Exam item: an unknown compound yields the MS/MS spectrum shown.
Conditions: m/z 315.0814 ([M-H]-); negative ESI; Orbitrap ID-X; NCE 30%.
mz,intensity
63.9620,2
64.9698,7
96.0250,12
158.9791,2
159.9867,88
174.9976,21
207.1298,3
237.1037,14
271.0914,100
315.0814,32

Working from [M-H]-: M = 315.0814 + 1.0073 = 316.0887 Da.
Candidate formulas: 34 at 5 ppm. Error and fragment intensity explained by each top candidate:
C8H18ClFN6O2S +0.7 ppm, 53%
C9H22ClN4O2PS -0.9 ppm, 100%
C13H17FN2O4S -2.0 ppm, 100%
C8H20N4O5S2 +3.7 ppm, 53%
Result: C13H17FN2O4S (-2.0 ppm, RDBE 6). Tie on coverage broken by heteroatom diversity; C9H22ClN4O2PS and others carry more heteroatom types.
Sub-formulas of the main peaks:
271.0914 C12H16FN2O2S-, loss of carbon dioxide (CO2)
96.0250 C5H3FN-, loss of C8H13NO4S
64.9698 HO2S-, loss of C13H15FN2O2
With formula C13H17FN2O4S, the structure that explains the spectrum is CCC1(C(=O)O)CCN(S(=O)(=O)c2cncc(F)c2)CC1.
